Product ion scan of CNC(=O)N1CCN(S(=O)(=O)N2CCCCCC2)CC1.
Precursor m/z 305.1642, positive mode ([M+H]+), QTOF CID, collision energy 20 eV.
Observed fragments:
+++ above 30% of base peak: 248.1430 [C10H22N3O2S+]. ++ 5-30%: 100.1123 [C6H14N+] / 149.0385 / 250.1423. + below 5%: 126.0911 / 305.1593.
Ion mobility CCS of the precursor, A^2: 165.2
